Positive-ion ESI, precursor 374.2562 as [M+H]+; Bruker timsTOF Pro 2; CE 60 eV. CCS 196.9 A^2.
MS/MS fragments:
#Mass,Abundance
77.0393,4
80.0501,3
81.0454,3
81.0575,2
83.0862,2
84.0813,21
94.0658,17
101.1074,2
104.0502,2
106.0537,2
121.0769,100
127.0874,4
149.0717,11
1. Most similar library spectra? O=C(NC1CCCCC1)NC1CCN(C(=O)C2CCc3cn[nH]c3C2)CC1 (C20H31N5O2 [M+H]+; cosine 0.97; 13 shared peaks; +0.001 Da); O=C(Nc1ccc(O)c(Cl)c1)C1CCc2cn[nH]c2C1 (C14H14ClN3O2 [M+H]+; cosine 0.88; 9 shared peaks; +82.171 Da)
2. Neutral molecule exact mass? 373.2478
3. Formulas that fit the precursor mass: C11H33FN9O2P (+2.8 ppm), C20H31N5O2 (+3.1 ppm), C15H31F4N5O (+6.6 ppm), C18H30F3N5 (+9.6 ppm), C12H30F3N9O (-9.7 ppm); 19 CHNOPSFCl formulas within 10 ppm
4. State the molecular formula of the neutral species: C20H31N5O2
5. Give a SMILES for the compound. N(C(=O)NC1CCN(C(=O)C2CCc3[nH]ncc3C2)CC1)C1CCCCC1
